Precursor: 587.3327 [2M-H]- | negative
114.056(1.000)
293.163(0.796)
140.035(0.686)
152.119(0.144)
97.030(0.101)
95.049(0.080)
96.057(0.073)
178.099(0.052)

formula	C14H22N4O3
groups	carboxylic acid, urea, pyrazole
smiles	CCCCn1ncc(NC(=O)NC2CC(C(=O)O)C2)c1C
instrument	Bruker timsTOF Pro 2
collision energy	60 eV
ccs	243.0
